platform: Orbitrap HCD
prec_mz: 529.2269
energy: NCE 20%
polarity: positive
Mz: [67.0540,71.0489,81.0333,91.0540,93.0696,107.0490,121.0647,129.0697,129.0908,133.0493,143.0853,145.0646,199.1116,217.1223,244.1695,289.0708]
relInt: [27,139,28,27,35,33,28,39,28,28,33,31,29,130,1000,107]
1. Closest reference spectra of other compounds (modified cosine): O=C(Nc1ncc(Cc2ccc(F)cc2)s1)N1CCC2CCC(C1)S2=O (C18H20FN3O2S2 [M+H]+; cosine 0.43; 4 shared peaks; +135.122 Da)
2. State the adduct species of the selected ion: [M+H]+
3. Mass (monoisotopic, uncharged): 528.2207
4. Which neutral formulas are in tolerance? C24H31F3N4O6 (+0.1 ppm), C25H36O12 (-2.0 ppm), C19H40ClF3N4O3S2 (+2.6 ppm), C20H40Cl2F2N2O7 (+3.0 ppm), C16H33ClN10O8 (+4.7 ppm); 194 CHNOPSFCl formulas within 5 ppm
5. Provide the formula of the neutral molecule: C25H36O12
